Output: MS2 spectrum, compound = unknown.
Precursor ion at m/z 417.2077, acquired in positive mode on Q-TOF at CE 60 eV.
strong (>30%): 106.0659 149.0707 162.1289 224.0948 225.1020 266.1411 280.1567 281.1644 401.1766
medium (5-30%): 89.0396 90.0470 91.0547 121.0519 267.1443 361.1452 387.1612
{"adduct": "[M+H]+", "formula": "C20H28N6O2S", "smiles": "CC(C)CNS(=O)(=O)c1ccc(CNc2ccc3nnc(C(C)(C)C)n3n2)cc1"}
